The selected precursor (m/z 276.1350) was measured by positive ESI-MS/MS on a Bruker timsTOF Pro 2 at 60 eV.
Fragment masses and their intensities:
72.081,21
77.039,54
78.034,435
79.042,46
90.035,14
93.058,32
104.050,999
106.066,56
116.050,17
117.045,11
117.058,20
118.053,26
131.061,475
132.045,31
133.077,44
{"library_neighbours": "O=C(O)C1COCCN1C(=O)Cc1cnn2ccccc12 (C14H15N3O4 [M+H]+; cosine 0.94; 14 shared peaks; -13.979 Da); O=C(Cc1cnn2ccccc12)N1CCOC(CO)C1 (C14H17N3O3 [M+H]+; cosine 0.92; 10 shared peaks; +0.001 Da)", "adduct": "[M+H]+", "neutral_mass": "275.1270", "formula": "C14H17N3O3", "fragments": "133.077 C8H9N2+; 131.061 C8H7N2+; 93.058 C6H7N+; 79.042 C5H5N+; 78.034 C5H4N+", "smiles": "CCN(C(=O)Cc1cnn2ccccc12)C(C)C(=O)O", "name": "2-(N-ethyl-2-{pyrazolo[1,5-a]pyridin-3-yl}acetamido)propanoic acid"}
